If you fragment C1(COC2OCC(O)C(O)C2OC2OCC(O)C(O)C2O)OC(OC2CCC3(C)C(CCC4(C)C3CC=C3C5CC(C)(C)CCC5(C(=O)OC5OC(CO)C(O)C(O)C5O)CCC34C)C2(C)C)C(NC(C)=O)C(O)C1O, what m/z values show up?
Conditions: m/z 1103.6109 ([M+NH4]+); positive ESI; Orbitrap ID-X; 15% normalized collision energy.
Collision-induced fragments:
abundant, over 30%	468.1720 [C18H30NO13+],354.1402,336.1297,204.0871 [C8H14NO5+]
less abundant, 5 to 30%	486.1835 [C18H32NO14+],222.0979
